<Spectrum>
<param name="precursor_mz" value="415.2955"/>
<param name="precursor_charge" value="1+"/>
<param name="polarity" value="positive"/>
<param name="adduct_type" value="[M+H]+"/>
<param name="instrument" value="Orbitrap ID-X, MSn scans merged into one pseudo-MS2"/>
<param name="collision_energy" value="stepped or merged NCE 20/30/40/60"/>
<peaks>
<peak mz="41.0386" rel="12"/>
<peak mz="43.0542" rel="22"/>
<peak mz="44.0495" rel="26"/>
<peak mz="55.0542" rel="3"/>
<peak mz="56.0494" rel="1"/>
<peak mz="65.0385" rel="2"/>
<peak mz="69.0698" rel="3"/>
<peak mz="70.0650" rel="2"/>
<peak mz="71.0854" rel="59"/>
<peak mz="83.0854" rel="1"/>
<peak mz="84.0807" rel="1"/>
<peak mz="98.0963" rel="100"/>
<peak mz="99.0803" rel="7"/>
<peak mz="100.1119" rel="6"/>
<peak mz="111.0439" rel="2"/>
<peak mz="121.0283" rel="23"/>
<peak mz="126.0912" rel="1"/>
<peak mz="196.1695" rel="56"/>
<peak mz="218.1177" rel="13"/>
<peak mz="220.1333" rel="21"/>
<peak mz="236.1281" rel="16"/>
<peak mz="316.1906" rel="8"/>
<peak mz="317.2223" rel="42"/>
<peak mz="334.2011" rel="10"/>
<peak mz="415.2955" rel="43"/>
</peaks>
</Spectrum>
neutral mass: 414.2882
candidate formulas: C25H38N2O3 (0.0 ppm), C18H35FN8O2 (+3.7 ppm), C23H43O4P (-4.0 ppm), C25H41ClF2 (+4.2 ppm), C15H39FN8O2S (-4.5 ppm); 18 CHNOPSFCl formulas within 5 ppm
formula: C25H38N2O3
precursor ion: C25H39N2O3+
groups: amide; benzene ring; piperidine
smiles: C1CC(C)CCN1C(=O)c1ccc(OCC2CCCN(C(=O)C(CC)CC)C2)cc1
name: 2-ETHYL-1-(3-{[4-(4-METHYLPIPERIDINE-1-CARBONYL)PHENOXY]METHYL}PIPERIDIN-1-YL)BUTAN-1-ONE
